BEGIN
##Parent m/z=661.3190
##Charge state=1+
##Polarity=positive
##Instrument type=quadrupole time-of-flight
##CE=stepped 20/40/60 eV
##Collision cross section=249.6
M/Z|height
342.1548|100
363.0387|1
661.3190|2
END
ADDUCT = [2M+Na]+
NEUTRAL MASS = 319.1644
FORMULA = C15H21N5O3
FRAGMENTS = 342.1548 C15H21N5NaO3+
